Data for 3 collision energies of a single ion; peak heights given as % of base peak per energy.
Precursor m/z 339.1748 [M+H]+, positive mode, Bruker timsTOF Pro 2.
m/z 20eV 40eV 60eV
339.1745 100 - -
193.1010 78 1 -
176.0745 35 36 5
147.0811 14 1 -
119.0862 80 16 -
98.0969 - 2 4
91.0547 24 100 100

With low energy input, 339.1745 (C17H27N2O3S+) is the prominent product ion; with high energy input, 91.0547 (C7H7+) is.
{"fragments": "176.0745 C7H14NO2S+, 147.0811 C10H11O+, 119.0862 C9H11+, 91.0547 C7H7+", "formula": "C17H26N2O3S", "smiles": "CC(Cc1ccccc1)C(=O)NCC1CCN(S(C)(=O)=O)CC1"}
